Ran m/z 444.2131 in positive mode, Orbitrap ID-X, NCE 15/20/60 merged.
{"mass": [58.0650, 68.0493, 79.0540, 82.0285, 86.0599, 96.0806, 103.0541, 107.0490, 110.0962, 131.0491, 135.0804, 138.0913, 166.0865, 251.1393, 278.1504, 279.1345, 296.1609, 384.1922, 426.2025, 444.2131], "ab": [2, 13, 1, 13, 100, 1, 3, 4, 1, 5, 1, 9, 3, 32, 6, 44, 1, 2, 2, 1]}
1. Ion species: [M+H]+
2. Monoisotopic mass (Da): 443.2056
3. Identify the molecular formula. C23H29N3O6
4. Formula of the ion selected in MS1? C23H30N3O6+
5. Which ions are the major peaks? 279.1345 C14H19N2O4+; 278.1504 C14H20N3O3+; 251.1393 C13H19N2O3+; 138.0913 C8H12NO+; 131.0491 C9H7O+; 86.0599 C4H8NO+; 82.0285 C4H4NO+; 68.0493 C4H6N+
6. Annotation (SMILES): Cc1cc(C(C(=O)N2CC(O)CC2C(=O)NC(CC(=O)O)c2ccccc2)C(C)C)on1
7. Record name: VHL Ligand 8
